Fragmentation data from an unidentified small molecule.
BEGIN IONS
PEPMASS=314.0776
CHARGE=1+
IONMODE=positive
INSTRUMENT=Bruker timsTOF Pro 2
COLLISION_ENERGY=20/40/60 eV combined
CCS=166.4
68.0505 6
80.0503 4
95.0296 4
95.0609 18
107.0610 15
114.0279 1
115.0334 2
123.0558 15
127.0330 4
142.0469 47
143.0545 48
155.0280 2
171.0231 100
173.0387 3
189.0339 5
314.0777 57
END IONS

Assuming [M+H]+, subtracting the adduct gives 314.0776 - 1.0073 = 313.0703 Da for the neutral.
Formula: C13H13F2N3O2S, +2.1 ppm, RDBE 8 (one of 58 candidates at 10 ppm).
Can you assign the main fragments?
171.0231 C6H7N2O2S+, loss of C7H7F2N
142.0469 C7H6F2N+, loss of C6H8N2O2S
127.0330 C5H7N2S+, loss of C8H7F2NO2
95.0296 C6H4F+, loss of C7H10FN3O2S
ID: CN(c1cc(F)ccc1F)S(=O)(=O)c1cnc2n1CCC2  FORMULA: C13H13F2N3O2S
